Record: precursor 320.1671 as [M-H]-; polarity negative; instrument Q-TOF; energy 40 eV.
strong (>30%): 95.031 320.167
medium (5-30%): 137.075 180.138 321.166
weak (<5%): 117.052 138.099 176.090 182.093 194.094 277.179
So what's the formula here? C18H24FNO3
Proposed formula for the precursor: C18H23FNO3-
Label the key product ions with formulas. 180.138 C11H18NO-; 95.031 C6H4F-
Compound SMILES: CC(C)(C(=O)N1CCCC(CCC(=O)O)C1)c1ccc(F)cc1
